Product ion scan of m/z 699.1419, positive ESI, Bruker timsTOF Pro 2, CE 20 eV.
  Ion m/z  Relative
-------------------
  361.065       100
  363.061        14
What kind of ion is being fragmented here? [2M+Na]+. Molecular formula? C15H18N2O3S2.
